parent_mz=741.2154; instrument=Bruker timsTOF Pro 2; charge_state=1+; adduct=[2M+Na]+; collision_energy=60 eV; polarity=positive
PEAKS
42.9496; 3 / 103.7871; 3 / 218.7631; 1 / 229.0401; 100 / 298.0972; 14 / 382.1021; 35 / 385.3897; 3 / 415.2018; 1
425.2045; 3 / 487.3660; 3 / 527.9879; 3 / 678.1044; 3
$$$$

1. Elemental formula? C18H21N3OS2
2. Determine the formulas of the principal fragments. 382.1021 C18H21N3NaOS2+
3. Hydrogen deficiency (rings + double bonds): 10
4. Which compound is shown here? 5,6-dimethyl-2-{1-[2-(thiophen-3-yl)pyrrolidin-1-yl]ethyl}-3H,4H-thieno[2,3-d]pyrimidin-4-one
5. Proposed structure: n1c(C(C)N2CCCC2c2ccsc2)[nH]c(=O)c2c(C)c(C)sc12
